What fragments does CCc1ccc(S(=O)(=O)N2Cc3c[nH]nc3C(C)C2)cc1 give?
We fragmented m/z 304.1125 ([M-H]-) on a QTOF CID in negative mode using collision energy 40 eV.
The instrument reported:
107.062:999[C6H7N2-] 121.065:20 169.033:169[C8H9O2S-] 184.044:164[C8H10NO2S-]
CCS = 167.6
